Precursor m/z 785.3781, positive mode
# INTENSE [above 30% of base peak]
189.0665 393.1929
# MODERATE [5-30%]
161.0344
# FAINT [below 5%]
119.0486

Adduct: [2M+H]+
Molecule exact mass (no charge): 392.1848
Which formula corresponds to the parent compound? C22H24N4O3
Number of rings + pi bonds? 13
What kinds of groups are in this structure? amide, benzene ring, piperazine, imidazole
Identify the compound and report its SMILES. CCOc1nc2cc(C(=O)N3CCN(C(=O)c4ccc(C)cc4)CC3)ccc2[nH]1
Which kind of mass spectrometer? Bruker timsTOF Pro 2
Collision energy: stepped 20/40/60 eV
Collision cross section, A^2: 282.9
